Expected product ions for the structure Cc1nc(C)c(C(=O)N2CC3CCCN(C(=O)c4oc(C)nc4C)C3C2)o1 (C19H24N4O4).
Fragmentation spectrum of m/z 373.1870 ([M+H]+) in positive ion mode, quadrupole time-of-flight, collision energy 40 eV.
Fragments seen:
ms2 <- data.frame(mz = c(276.1350, 248.1399, 221.1292, 191.1184, 124.0396, 96.0446, 68.0496),
  i = c(37, 2, 4, 2, 100, 81, 2),
  label = c("C14H18N3O3+", "C13H18N3O2+", "C12H17N2O2+", "C11H15N2O+", "C6H6NO2+", "C5H6NO+", "C4H6N+"))
